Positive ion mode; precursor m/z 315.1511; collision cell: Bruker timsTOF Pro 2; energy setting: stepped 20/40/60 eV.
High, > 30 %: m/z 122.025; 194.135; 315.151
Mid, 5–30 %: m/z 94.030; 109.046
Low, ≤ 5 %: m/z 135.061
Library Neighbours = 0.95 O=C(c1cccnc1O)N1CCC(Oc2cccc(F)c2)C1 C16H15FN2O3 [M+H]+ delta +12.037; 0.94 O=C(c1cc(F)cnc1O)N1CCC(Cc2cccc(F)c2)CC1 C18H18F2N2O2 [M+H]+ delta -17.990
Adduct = [M+H]+
Candidate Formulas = C20H23ClO (+0.3 ppm), C18H19FN2O2 (+2.4 ppm), C13H25F2O4P (-6.5 ppm), C12H24ClFN2O4 (+9.4 ppm); 40 CHNOPSFCl formulas within 10 ppm
Formula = C18H19FN2O2
Fragments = 194.135 C12H17FN+, 122.025 C6H4NO2+, 109.046 C7H6F+
Diagnostic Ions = 109.046 = fluorobenzyl
Rdbe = 10
Smiles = O=C(c1ccc[nH]c1=O)N1CCC(Cc2ccc(F)cc2)CC1
